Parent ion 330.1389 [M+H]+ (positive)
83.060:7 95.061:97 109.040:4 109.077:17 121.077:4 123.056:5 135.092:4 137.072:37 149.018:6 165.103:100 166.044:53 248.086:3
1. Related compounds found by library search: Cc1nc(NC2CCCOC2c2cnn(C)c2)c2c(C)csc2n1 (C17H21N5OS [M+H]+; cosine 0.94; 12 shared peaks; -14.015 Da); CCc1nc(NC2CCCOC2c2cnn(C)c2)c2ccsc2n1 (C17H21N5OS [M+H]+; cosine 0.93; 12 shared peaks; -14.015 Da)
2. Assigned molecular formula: C16H19N5OS
3. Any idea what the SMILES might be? Cc1cc2c(NC3CCCOC3c3cnn(C)c3)ncnc2s1
4. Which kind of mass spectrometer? Bruker timsTOF Pro 2
5. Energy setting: 40 eV
6. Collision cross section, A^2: 178.9
